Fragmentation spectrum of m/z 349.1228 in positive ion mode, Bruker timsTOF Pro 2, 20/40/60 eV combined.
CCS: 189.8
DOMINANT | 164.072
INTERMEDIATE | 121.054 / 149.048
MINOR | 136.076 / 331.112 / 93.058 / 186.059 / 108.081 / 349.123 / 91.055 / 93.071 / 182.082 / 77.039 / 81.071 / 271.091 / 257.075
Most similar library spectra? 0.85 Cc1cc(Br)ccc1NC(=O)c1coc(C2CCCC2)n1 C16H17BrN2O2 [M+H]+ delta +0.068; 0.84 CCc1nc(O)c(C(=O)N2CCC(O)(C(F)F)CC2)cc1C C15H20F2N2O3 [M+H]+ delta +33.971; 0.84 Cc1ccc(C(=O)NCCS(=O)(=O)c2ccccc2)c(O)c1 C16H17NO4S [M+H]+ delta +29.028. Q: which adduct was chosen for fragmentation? [M+H]+. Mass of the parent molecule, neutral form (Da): 348.1144. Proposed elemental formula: C17H20N2O4S. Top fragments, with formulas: 331.112 C17H19N2O3S+; 164.072 C9H10NO2+; 149.048 C8H7NO2+; 136.076 C8H10NO+. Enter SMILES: CCc1cc(NC(=O)c2ccc(C(C)C)[nH]c2=O)sc1C(=O)OC.
